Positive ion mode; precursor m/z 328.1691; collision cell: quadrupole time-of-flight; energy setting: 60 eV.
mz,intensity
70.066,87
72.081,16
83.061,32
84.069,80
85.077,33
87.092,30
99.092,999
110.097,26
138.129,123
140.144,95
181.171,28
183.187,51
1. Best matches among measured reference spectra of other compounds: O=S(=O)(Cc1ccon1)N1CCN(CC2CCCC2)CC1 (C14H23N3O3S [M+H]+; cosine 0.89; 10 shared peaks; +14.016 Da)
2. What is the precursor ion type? [M+H]+
3. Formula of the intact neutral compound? C15H25N3O3S
4. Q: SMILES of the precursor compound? O=S(=O)(Cc1ccon1)N1CCN(CCC2CCCC2)CC1
5. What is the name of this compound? 1-(2-cyclopentylethyl)-4-[(1,2-oxazol-3-yl)methanesulfonyl]piperazine
